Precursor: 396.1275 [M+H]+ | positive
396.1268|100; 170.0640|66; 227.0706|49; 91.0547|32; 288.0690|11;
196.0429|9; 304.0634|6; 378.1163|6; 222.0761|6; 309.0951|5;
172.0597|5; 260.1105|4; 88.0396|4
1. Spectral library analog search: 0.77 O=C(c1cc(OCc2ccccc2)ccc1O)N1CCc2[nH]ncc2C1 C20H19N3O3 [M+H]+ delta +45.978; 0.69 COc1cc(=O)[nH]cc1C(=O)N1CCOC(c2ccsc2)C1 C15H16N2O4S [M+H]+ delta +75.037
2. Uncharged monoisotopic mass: 395.1191
3. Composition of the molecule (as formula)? C22H21NO4S
4. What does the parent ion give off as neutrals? H2O (water) to 378.1163, C7H8 (toluene) to 304.0634
5. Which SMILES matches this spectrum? c1cccc(COc2ccc(O)c(C(=O)N3CCOC(c4ccsc4)C3)c2)c1
6. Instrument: Bruker timsTOF Pro 2
7. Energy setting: 20 eV
8. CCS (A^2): 194.2
